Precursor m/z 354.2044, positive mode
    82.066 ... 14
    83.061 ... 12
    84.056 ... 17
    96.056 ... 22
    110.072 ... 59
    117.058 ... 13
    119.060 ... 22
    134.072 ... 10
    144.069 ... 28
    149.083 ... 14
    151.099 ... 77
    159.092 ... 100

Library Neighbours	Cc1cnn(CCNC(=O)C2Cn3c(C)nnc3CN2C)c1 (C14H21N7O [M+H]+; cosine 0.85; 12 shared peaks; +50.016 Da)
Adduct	[M+H]+
Formula	C18H23N7O
Fragments	159.092 C10H11N2+, 151.099 C7H11N4+, 149.083 C7H9N4+, 144.069 C9H8N2+, 119.060 C7H7N2+, 110.072 C5H8N3+, 96.056 C4H6N3+, 84.056 C3H6N3+
Name	3,7-dimethyl-N-[2-(1-methyl-1H-indazol-3-yl)ethyl]-5H,6H,7H,8H-[1,2,4]triazolo[4,3-a]pyrazine-6-carboxamide
Smiles	Cc1nnc2n1CC(C(=O)NCCc1nn(C)c3ccccc13)N(C)C2
Instrument	Bruker timsTOF Pro 2
Collision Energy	60 eV
Ccs	177.4
